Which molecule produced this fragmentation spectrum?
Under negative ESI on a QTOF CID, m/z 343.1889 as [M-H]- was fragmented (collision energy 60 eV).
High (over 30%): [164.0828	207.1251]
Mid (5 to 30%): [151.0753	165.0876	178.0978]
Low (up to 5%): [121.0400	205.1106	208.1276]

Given [M-H]-, one obtains M = 343.1889 + 1.0073 = 344.1962 Da.
Elemental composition C17H24N6O2 (+0.3 ppm, RDBE 9), picked from 36 formulas within 10 ppm.
Main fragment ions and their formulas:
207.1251 C10H15N4O-, loss of C7H8N2O
205.1106 C10H13N4O-, loss of C7H10N2O
178.0978 C9H12N3O-, loss of C8H11N3O
164.0828 C8H10N3O-, loss of C9H13N3O
121.0400 C6H5N2O-, loss of C11H18N4O
The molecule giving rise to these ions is CCn1cc(CC(=O)N2CCC(c3cc(O)nc(N(C)C)n3)C2)cn1 (C17H24N6O2).
